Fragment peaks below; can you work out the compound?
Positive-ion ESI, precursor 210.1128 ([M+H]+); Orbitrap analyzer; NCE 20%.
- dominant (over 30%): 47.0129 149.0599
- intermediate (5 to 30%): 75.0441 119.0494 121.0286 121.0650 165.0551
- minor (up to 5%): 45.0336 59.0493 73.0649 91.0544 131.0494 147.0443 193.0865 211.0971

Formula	C11H15NO3
Smiles	CCOCCOc1ccccc1C(N)=O
Name	Etosalamide
